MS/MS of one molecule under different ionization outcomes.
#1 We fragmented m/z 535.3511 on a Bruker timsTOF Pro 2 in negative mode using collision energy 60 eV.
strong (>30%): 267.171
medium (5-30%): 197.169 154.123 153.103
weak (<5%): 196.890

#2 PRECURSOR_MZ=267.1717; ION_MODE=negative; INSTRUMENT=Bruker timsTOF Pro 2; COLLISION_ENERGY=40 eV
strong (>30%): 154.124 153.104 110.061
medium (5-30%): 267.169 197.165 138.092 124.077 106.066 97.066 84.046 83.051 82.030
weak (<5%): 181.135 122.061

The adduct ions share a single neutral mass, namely 268.1792 from 535.3511 as [2M-H]-, 268.1790 from 267.1717 as [M-H]-.
1. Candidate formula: C14H24N2O3
2. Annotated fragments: from the [M-H]- precursor, 197.165 C11H21N2O-; 154.124 C9H16NO-; 153.104 C8H13N2O-; 124.077 C7H10NO-; 110.061 C6H8NO-
3. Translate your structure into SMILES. CCC(C)(C)N1CCN(C(=O)C2CC2C(=O)O)CC1
